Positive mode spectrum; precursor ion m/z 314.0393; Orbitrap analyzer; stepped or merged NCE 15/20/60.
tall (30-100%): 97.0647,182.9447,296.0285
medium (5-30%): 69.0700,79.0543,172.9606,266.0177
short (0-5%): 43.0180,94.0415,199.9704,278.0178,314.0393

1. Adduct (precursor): [M+H]+
2. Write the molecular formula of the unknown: C13H16BrNO3
3. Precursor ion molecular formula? C13H17BrNO3+
4. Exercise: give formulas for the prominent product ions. 296.0285 C13H15BrNO2+; 182.9447 C7H4BrO+; 97.0647 C6H9O+
5. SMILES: O=C(NCC1(O)CCOCC1)c1cccc(Br)c1
